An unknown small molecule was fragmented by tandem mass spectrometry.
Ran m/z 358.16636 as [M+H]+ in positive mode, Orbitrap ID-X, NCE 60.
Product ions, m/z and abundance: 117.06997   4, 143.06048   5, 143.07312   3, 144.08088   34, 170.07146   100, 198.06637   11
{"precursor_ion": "C21H20N5O+", "formula": "C21H19N5O", "rdbe": "15", "class": "Benzenoids > Benzene and substituted derivatives > Benzoic acids and derivatives", "groups": "amide; aniline nitrogen; benzene ring; indole; pyrimidine", "smiles": "O=C(NCCc1c[nH]c2ccccc12)c1cccc(Nc2ncccn2)c1"}
